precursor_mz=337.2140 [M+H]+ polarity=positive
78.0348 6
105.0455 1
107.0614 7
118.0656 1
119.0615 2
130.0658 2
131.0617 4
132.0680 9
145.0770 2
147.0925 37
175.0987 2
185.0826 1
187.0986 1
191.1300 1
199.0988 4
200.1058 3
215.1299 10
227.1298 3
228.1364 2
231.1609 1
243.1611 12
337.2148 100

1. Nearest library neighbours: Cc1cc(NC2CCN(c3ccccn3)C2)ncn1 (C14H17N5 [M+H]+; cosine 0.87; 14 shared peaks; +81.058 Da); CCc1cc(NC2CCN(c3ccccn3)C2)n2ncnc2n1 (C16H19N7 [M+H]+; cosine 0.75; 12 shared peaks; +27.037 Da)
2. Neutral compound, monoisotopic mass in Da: 336.2062
3. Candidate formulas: C19H24N6 (+1.4 ppm), C18H34ClFS (+4.0 ppm), C13H26F2N6O2 (-5.4 ppm); 27 CHNOPSFCl formulas within 10 ppm
4. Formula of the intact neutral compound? C19H24N6
5. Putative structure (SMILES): n1ccccc1N1CCC(Nc2nccn3nc(C(C)(C)C)cc23)C1
6. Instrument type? Bruker timsTOF Pro 2
7. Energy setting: stepped 20/40/60 eV
8. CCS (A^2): 189.1
